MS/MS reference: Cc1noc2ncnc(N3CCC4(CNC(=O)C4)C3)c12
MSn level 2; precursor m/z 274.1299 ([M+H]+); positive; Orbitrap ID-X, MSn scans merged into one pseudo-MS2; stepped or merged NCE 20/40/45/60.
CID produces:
Big peaks, over 30%: 186.066 [C10H8N3O+], 274.130 [C13H16N5O2+]. Mid-size peaks, 5 to 30%: 65.038 [C5H5+], 80.049 [C5H6N+], 109.039 [C5H5N2O+], 124.050, 159.055, 165.077 [C7H9N4O+], 176.082 [C9H10N3O+], 177.077 [C8H9N4O+], 188.082 [C10H10N3O+], 217.108 [C11H13N4O+]. Small peaks, up to 5%: 42.034 [C2H4N+], 110.060 [C6H8NO+].
